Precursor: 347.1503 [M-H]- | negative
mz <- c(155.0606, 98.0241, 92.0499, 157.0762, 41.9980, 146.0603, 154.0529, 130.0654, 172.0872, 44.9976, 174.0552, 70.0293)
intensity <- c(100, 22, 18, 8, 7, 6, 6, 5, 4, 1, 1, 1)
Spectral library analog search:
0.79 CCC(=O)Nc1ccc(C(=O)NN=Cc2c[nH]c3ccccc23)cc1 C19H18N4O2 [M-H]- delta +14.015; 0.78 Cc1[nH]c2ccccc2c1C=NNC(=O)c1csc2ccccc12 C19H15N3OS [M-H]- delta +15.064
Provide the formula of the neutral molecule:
C20H20N4O2
Which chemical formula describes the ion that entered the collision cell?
C20H19N4O2-
Please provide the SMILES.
Cc1[nH]c2ccccc2c1C=NNC(=O)CCC(=O)Nc1ccccc1
Instrument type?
Orbitrap ID-X
CE:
NCE 60
